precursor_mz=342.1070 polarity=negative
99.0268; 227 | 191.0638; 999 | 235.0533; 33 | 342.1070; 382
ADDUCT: [M-H]-
FORMULA: C18H18FN3OS
RDBE: 11
SMILES: Cc1ccc(NC(=O)c2sc(-n3cccc3)nc2C(C)C)cc1F
NAME: N-(3-FLUORO-4-METHYLPHENYL)-4-(PROPAN-2-YL)-2-(1H-PYRROL-1-YL)-1,3-THIAZOLE-5-CARBOXAMIDE
INSTRUMENT: Orbitrap ID-X
COLLISION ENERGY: NCE 20%
